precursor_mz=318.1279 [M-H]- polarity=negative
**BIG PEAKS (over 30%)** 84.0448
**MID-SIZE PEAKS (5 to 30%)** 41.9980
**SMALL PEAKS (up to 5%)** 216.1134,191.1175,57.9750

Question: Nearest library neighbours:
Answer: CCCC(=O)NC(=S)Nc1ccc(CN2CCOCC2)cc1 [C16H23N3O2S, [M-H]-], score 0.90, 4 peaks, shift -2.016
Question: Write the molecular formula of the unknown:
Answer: C16H21N3O2S
Question: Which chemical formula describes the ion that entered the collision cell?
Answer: C16H20N3O2S-
Question: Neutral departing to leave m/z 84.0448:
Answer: C12H14N2OS
Question: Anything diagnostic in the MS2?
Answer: 41.9980 = cyanate
Question: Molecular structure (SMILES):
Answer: O=C(NC(=S)Nc1cccc(C(=O)N(CC)CC)c1)C1CC1
Question: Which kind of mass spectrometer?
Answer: Orbitrap ID-X
Question: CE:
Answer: NCE 60%
